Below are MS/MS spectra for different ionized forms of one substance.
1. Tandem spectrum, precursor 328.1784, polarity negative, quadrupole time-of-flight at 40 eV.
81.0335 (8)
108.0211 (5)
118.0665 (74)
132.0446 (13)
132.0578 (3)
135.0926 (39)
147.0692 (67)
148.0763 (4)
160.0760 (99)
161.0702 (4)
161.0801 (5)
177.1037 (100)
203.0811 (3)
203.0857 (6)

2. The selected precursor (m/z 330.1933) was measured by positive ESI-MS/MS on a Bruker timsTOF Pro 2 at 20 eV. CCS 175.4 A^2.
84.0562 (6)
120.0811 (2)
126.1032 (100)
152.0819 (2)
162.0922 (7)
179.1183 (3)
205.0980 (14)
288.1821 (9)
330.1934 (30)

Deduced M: 329.1857 from 328.1784 as [M-H]-, 329.1860 from 330.1933 as [M+H]+.
Provide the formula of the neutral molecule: C17H23N5O2
Formula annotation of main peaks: from the [M+H]+ precursor, 288.1821 C15H22N5O+; 205.0980 C11H13N2O2+; 162.0922 C10H12NO+; 126.1032 C6H12N3+; 84.0562 C3H6N3+
Proposed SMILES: CC(=O)Nc1ccc(CCNC(=O)Nc2cnn(C(C)C)c2)cc1
